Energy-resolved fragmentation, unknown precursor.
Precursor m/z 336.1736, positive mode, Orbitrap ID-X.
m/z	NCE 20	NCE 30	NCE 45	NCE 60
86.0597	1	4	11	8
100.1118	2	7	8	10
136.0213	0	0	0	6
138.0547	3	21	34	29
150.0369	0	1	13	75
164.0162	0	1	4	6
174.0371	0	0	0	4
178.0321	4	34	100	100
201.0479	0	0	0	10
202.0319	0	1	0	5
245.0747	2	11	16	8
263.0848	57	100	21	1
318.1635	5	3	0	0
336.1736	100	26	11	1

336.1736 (C17H26N3O2S+) is most intense at low collision energy but is overtaken by 178.0321 (C9H8NOS+) at high collision energy.
Q: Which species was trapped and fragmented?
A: [M+H]+
Q: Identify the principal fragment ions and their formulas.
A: 263.0848 C13H15N2O2S+; 245.0747 C13H13N2OS+; 201.0479 C11H9N2S+; 178.0321 C9H8NOS+; 150.0369 C8H8NS+; 138.0547 C7H8NO2+; 86.0597 C4H8NO+
Q: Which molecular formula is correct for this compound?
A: C17H25N3O2S
Q: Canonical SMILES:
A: CCN(CC)CCNC(=O)CC1CSc2ccccc2NC1=O
